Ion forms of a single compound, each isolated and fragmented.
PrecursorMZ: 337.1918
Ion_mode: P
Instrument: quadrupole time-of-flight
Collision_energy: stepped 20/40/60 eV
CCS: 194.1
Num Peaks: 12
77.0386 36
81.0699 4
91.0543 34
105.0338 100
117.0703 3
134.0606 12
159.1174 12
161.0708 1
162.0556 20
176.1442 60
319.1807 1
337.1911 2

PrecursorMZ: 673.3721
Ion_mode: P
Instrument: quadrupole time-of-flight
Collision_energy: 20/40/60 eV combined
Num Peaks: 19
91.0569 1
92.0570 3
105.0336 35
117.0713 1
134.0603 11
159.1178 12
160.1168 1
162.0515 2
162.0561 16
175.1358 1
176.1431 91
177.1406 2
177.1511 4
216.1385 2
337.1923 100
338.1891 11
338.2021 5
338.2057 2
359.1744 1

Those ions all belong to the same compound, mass 336.1845 from 337.1918 as [M+H]+, 336.1824 from 673.3721 as [2M+H]+.
Proposed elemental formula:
C21H24N2O2
Write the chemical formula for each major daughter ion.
from the [2M+H]+ precursor, 337.1923 C21H25N2O2+; 176.1431 C12H18N+; 162.0561 C9H8NO2+; 159.1178 C12H15+; 105.0336 C7H5O+
Output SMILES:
O=C(NCC(=O)NC1CCC(c2ccccc2)CC1)c1ccccc1
